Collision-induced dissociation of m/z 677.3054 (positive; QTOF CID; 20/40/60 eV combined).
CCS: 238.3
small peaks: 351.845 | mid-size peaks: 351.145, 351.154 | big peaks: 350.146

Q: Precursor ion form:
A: [2M+Na]+
Q: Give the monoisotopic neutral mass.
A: 327.1583
Q: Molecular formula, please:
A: C18H21N3O3
